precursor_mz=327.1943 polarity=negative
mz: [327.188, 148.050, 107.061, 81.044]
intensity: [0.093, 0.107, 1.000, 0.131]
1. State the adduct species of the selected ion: [M-H]-
2. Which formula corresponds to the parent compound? C17H24N6O
3. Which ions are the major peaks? 148.050 C7H6N3O-, 107.061 C6H7N2-, 81.044 C4H5N2-
4. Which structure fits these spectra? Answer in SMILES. CCN1CCN(C(=O)Nc2ccncc2C)CC1c1nccn1C
5. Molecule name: 4-ethyl-3-(1-methyl-1H-imidazol-2-yl)-N-(3-methylpyridin-4-yl)piperazine-1-carboxamide
6. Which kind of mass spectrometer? Bruker timsTOF Pro 2
7. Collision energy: 40 eV
8. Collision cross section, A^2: 184.0
